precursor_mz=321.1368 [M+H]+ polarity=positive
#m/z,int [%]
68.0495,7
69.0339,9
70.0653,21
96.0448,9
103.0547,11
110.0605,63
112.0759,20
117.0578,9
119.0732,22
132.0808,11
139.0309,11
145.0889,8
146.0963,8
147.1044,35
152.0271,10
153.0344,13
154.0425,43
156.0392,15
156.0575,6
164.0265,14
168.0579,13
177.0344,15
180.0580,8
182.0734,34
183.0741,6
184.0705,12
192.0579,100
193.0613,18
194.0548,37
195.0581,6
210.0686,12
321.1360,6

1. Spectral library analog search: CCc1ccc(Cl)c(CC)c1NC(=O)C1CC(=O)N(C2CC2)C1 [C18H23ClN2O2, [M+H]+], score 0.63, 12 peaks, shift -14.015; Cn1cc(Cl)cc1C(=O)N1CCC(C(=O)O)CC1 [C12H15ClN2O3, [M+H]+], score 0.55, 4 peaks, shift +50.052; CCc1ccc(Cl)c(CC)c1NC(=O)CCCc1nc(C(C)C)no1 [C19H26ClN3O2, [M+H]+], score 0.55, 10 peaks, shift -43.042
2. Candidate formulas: C8H23ClFN6O2P (+0.8 ppm), C17H21ClN2O2 (+1.1 ppm), C18H24OS2 (+8.3 ppm); 49 CHNOPSFCl formulas within 10 ppm
3. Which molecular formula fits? C17H21ClN2O2
4. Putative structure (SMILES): CCc1ccc(Cl)c(CC)c1NC(=O)Cc1c(C)noc1C
5. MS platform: Bruker timsTOF Pro 2
6. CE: 40 eV
7. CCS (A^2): 178.0
